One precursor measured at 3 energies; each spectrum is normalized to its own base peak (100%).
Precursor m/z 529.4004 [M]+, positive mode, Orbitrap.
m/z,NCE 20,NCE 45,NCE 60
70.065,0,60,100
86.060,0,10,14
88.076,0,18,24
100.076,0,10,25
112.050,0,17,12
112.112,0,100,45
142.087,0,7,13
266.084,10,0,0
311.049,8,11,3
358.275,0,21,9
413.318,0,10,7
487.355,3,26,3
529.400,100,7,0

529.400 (C32H53N2O4+) is most intense at low collision energy but is overtaken by 70.065 (C4H8N+) at high collision energy.
Base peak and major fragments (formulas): 487.355 C29H47N2O4+; 358.275 C23H36NO2+; 142.087 C7H12NO2+; 112.112 C7H14N+; 100.076 C5H10NO+; 88.076 C4H10NO+; 86.060 C4H8NO+; 70.065 C4H8N+. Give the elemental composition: C32H53N2O4+. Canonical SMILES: C=CC[N+]1(C2CC3C4CCC5CC(O)C(N6CCOCC6)CC5(C)C4CCC3(C)C2OC(C)=O)CCCC1. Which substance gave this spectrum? Rocuronium.
